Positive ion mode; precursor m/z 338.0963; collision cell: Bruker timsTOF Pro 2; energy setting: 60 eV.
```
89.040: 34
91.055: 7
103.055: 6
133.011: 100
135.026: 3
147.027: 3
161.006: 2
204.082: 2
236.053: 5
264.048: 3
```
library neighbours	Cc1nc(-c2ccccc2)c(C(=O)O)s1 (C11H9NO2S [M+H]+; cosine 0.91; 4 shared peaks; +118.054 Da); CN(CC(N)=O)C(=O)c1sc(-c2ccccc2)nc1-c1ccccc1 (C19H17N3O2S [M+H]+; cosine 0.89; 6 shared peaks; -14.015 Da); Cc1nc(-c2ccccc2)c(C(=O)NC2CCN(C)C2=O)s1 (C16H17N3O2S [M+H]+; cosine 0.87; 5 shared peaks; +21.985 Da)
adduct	[M+H]+
neutral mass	337.0885
candidate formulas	C18H15N3O2S (+1.6 ppm), C23H12FNO (-3.8 ppm), C20H13F2NO2 (-7.2 ppm); 84 CHNOPSFCl formulas within 10 ppm
formula	C18H15N3O2S
precursor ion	C18H16N3O2S+
groups	amide; benzene ring; thiazole
name	2-[(2,4-diphenyl-1,3-thiazol-5-yl)formamido]acetamide
smiles	NC(=O)CNC(=O)c1sc(-c2ccccc2)nc1-c1ccccc1
